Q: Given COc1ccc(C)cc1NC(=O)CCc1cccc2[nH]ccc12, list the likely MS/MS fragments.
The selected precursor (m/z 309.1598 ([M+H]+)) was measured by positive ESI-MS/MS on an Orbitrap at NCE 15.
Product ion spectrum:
peak	m/z (Th)	Abundance
1	138.092	100
2	172.076	92
3	130.065	27
4	309.160	18
